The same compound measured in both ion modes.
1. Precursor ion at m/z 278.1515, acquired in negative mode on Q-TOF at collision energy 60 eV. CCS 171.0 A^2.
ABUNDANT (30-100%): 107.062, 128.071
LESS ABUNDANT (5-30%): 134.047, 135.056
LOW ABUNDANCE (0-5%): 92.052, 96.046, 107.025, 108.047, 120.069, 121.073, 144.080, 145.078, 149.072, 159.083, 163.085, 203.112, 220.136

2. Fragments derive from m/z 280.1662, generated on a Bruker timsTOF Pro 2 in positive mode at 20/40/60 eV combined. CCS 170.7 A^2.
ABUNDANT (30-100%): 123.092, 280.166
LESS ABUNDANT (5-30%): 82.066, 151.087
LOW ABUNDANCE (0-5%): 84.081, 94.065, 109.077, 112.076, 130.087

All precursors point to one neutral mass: 279.1588 from 278.1515 as [M-H]-; 279.1589 from 280.1662 as [M+H]+.
formula: C14H21N3O3
fragments: from the [M+H]+ precursor, 151.087 C8H11N2O+, 130.087 C6H12NO2+, 123.092 C7H11N2+, 82.066 C5H8N+
smiles: c1(C)c(CC(=O)N2CCC(C(=O)O)CC2)c(C)nn1C
